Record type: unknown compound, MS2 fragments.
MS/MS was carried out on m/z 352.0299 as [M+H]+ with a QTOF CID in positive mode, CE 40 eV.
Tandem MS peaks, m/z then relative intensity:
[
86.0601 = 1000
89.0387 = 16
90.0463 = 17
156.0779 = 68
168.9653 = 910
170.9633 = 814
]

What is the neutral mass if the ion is [M+H]+? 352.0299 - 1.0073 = 351.0226 Da.
Elemental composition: C14H14BrN3O3, +2.2 ppm, RDBE 9.
Sub-formulas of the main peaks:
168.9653 C7H6Br+, loss of C7H9N3O3
156.0779 C6H10N3O2+, loss of C8H5BrO
86.0601 C4H8NO+, loss of C10H7BrN2O2
All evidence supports C14H14BrN3O3 with the connectivity O=C(Cc1ccccc1Br)N1CCOCC1c1ncon1.
